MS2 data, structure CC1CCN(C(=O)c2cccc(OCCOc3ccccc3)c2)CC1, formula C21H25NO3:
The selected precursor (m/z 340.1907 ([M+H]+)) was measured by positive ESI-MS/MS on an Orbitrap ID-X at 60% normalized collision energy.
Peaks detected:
121.0280:100 55.0539:71 241.0860:60 147.0436:35 91.0538:29 93.0695:27 170.0724:24 83.0851:22 141.0695:20 219.1255:18 121.0643:18 95.0486:17
